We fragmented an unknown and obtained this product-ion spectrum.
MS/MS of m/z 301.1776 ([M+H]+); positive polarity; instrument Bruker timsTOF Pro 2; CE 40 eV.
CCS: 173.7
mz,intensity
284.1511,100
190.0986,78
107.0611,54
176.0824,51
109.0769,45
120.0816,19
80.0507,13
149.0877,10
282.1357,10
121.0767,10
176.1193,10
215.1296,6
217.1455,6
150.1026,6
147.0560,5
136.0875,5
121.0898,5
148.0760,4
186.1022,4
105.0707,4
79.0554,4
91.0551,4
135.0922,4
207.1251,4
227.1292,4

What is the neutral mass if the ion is [M+H]+? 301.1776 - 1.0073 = 300.1703 Da.
Candidates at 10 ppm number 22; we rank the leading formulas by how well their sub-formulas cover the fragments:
C15H20N6O +1.5 ppm, 96%
C14H24N2O5 +6.0 ppm, 63%
C12H21FN6O2 -2.3 ppm, 62%
C8H25N6O4P +9.4 ppm, 61%
C15H28N2S2 +3.1 ppm, 59%
The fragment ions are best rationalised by C15H20N6O (delta +1.5 ppm, RDBE 9).
Main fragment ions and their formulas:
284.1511 C15H18N5O+, loss of ammonia (H3N)
190.0986 C10H12N3O+, loss of C5H9N3
176.1193 C10H14N3+, loss of C5H7N3O
176.0824 C9H10N3O+, loss of C6H11N3
121.0767 C7H9N2+, loss of C8H12N4O
120.0816 C8H10N+, loss of C7H11N5O
109.0769 C6H9N2+, loss of C9H12N4O
107.0611 C6H7N2+, loss of C9H14N4O
80.0507 C5H6N+, loss of C10H15N5O
Annotated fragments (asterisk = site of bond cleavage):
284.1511 *C(=O)c1cc(C2CCCN(Cc3cnc(C)cn3)C2)n[nH]1
190.0986 *CN1CCCC(c2cc(C(*)=O)[nH]n2)C1
176.0824 *C(=O)c1cc(C2CCCN(*)C2)n[nH]1
109.0769 *Cc1cnc(C)cn1
Conclusion: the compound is Cc1cnc(CN2CCCC(c3cc(C(N)=O)[nH]n3)C2)cn1, formula C15H20N6O.
Any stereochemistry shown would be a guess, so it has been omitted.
